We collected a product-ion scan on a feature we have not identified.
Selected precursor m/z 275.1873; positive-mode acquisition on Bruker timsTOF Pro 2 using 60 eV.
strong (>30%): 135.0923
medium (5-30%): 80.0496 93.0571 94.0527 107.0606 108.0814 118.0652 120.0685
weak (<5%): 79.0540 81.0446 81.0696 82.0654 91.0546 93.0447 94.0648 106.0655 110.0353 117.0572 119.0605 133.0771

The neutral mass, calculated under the [M+H]+ assumption, is 275.1873 - 1.0073 = 274.1800 Da.
A 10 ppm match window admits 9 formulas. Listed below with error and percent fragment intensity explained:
C12H23FN4O2 -1.8 ppm, 27%
C15H22N4O +2.4 ppm, 100%
C13H27N2O2P -3.6 ppm, 26%
C8H19FN10 +8.0 ppm, 91%
C12H26N4OS -9.9 ppm, 24%
We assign C15H22N4O, which fits the MS/MS peaks best (+2.4 ppm; RDBE = 7).
Main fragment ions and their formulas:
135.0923 C8H11N2+, loss of C7H12N2O
120.0685 C7H8N2+, loss of C8H15N2O
119.0605 C7H7N2+, loss of C8H16N2O
118.0652 C8H8N+, loss of C7H15N3O
108.0814 C7H10N+, loss of C8H13N3O
107.0606 C6H7N2+, loss of C9H16N2O
94.0527 C5H6N2+, loss of C10H17N2O
93.0571 C6H7N+, loss of C9H16N3O
80.0496 C5H6N+, loss of C10H17N3O
Candidate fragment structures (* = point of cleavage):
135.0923 *Cc1cn2c(n1)CCCC2
120.0685 *c1cn2c(n1)CCCC2
119.0605 *c1cn2c(n1)CCCC2
The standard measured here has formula C15H22N4O and structure C=CCN(CC=C)C(=O)NCc1cn2c(n1)CCCC2.
